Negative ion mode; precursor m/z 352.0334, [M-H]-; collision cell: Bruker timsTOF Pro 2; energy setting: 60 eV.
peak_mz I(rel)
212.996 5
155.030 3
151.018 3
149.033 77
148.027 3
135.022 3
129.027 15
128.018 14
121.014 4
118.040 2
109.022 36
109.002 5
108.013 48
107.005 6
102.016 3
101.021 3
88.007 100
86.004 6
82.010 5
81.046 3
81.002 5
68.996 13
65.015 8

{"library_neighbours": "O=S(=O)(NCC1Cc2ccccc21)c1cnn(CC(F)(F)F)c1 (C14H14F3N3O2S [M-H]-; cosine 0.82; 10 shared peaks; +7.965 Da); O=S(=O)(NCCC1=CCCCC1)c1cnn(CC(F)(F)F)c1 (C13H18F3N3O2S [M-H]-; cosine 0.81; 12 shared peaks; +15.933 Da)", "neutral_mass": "353.0406", "formula": "C10H10F3N5O4S", "precursor_ion": "C10H9F3N5O4S-", "smiles": "c1(C(=O)O)c(NS(=O)(=O)c2cnn(CC(F)(F)F)c2)cnn1C"}
